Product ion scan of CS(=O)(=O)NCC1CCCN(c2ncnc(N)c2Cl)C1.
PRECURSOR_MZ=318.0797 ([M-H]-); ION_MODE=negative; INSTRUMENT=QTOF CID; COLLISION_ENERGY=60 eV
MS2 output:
# HIGH, above 30% of base peak
78.973,93.997,107.036,119.037
# MID, 5-30%
106.028,133.052,145.052,155.013
Collision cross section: 172.1
